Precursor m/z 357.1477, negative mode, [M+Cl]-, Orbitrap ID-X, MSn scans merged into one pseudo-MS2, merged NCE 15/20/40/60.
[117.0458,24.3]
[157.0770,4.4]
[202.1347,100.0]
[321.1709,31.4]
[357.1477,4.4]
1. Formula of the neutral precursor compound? C19H22N4O
2. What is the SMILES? c1ccc2[nH]c(C(NC(=O)Nc3ccccc3)C(C)CC)nc2c1
